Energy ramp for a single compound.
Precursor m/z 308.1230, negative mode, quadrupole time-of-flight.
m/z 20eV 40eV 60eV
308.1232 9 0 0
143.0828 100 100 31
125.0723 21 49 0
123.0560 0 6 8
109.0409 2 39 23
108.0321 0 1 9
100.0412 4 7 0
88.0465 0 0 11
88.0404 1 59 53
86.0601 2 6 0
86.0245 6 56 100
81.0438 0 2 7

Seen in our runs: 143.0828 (C6H11N2O2-) tops the low-energy scan, 86.0245 (C3H4NO2-) tops the high-energy scan.
What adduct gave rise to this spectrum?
[M-H]-
Which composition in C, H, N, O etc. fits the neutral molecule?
C12H18F3N3O3
What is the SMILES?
C1COC(C(=O)NC)CN1C(=O)NCC1(C(F)(F)F)CC1
